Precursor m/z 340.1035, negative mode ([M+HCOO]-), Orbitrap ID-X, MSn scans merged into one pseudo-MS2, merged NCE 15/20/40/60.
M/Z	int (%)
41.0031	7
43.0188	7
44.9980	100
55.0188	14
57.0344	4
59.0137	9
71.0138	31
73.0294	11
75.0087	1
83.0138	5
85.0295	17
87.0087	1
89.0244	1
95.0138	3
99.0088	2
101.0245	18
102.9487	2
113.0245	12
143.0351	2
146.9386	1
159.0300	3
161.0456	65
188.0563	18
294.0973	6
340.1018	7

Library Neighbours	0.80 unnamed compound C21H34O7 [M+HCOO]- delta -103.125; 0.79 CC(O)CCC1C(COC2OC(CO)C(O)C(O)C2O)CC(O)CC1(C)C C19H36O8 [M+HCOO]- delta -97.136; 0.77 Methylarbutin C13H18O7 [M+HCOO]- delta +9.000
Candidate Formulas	C14H17NO6 (-1.0 ppm), C8H18FN7S2 (+1.3 ppm), C9H18ClN5O4 (+1.9 ppm), C10H14ClN9 (-2.6 ppm), C9H17F4NO5 (+3.4 ppm); 14 CHNOPSFCl formulas within 5 ppm
Formula	C14H17NO6
Fragments	188.0563 C7H10NO5-; 161.0456 C6H9O5-; 101.0245 C4H5O3-; 71.0138 C3H3O2-; 44.9980 CHO2-
Rdbe	7
Np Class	Amino acids and Peptides > Amino acid glycosides
Groups	alcohol, nitrile, glycoside, benzene ring
Name	Prulaurasin
Smiles	N#CC(OC1OC(CO)C(O)C(O)C1O)c1ccccc1
Reported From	Passiflora edulis, Sambucus nigra, among others
